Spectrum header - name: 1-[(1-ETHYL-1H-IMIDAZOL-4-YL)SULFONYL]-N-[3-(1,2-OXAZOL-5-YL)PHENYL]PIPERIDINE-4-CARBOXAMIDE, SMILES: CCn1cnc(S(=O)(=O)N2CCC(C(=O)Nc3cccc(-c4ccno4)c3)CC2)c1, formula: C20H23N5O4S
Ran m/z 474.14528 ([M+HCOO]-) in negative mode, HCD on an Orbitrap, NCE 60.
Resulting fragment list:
Major: 159.05550; 174.03325
Moderate: 77.96491; 95.06081; 117.04515; 146.00218; 159.02255
Minor: 44.99765; 63.96186; 65.99791; 67.02954; 92.04995; 158.04773; 185.03465; 253.09726
